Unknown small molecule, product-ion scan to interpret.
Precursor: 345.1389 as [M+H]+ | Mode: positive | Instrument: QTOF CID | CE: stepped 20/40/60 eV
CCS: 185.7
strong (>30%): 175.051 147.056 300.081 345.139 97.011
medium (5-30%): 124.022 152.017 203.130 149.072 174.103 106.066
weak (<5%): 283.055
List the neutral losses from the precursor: C2H7N (dimethylamine or ethylamine) to 300.081
Suggest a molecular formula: C17H20N4O2S
SMILES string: CN(C)Cc1ccc(C(N)=O)cc1NC(=O)c1scnc1C1CC1
Identity: N-{5-carbamoyl-2-[(dimethylamino)methyl]phenyl}-4-cyclopropyl-1,3-thiazole-5-carboxamide
